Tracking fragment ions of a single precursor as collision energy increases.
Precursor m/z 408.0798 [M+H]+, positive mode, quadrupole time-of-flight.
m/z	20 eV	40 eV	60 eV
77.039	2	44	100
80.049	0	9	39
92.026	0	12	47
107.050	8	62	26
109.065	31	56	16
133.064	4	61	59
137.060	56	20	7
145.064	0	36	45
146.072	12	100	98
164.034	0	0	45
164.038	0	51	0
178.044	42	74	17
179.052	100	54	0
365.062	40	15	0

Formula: C16H17N5O4S2
Smiles: COc1ccc(OC)c(S(=O)(=O)Nc2cccc(-n3nnnc3SC)c2)c1
Name: 2,5-dimethoxy-N-{3-[5-(methylsulfanyl)-1H-1,2,3,4-tetrazol-1-yl]phenyl}benzene-1-sulfonamide
